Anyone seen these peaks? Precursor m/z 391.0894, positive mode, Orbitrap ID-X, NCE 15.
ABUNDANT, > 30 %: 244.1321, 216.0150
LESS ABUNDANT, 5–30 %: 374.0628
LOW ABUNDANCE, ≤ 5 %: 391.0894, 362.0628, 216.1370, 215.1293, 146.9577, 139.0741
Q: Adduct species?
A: [M+H]+
Q: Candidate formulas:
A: C17H18N4O3S2 (+0.2 ppm), C10H16ClN10O3P (-3.0 ppm), C21H17ClF2O3 (-3.3 ppm), C16H13F2N6O2P (+4.0 ppm); 95 CHNOPSFCl formulas within 5 ppm
Q: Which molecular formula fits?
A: C17H18N4O3S2
Q: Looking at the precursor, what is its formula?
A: C17H19N4O3S2+
Q: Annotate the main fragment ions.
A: 374.0628 C17H16N3O3S2+, 362.0628 C16H16N3O3S2+, 216.0150 C8H10NO2S2+
Q: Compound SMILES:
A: NCc1ccc(-c2noc(C3CCCN3S(=O)(=O)c3cccs3)n2)cc1
